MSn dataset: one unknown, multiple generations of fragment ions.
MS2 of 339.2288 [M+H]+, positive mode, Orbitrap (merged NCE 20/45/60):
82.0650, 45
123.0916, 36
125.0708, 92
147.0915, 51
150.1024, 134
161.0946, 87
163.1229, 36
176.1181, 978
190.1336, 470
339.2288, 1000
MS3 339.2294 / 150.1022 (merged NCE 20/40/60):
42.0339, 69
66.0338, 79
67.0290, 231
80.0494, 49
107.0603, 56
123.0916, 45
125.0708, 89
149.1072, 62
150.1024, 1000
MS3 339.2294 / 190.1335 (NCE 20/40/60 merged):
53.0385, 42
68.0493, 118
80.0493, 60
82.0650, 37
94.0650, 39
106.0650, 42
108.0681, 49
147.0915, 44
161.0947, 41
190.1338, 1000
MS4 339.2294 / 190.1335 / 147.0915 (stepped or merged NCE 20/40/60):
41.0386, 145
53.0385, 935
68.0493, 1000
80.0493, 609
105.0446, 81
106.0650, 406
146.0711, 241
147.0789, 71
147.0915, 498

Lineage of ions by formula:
C19H27N6+, minus C11H15N3 gives C8H12N3+
C19H27N6+, minus C8H11N3 gives C11H16N3+, minus C2H5N gives C9H11N2+
{"formula": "C19H26N6", "smiles": "Cc1cc(C)nc(N2CCN(c3nc(C4CC4)nc(C)c3C)CC2)n1"}
